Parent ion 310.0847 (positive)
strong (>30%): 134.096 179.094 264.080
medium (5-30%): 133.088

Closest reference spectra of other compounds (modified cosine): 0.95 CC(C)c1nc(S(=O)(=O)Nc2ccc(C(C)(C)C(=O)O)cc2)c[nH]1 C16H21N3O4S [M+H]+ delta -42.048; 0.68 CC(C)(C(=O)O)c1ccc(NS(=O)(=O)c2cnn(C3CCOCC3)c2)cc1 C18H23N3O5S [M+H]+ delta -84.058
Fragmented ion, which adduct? [M+H]+
Candidate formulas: C15H16ClNO4 (+2.1 ppm), C13H15N3O4S (-2.9 ppm), C8H18F2NO7P (-4.8 ppm); 29 CHNOPSFCl formulas within 5 ppm
What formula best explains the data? C13H15N3O4S
Assign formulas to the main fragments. 264.080 C12H14N3O2S+, 179.094 C10H13NO2+, 134.096 C9H12N+
Proposed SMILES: CC(C)(C(=O)O)c1ccc(NS(=O)(=O)c2cnc[nH]2)cc1
Instrument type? Orbitrap ID-X
Which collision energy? NCE 30%
